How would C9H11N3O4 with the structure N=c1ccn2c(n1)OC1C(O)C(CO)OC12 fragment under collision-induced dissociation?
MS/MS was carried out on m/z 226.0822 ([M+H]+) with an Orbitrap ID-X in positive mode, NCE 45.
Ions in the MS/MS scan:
High: 178.0611
Mid: 135.0552,150.0662,162.0661,112.0504,107.0602,149.0583
Low: 80.0493,161.0345,69.0445,160.0505,110.0235,119.0603,133.0396,147.0552,226.0822,83.0126
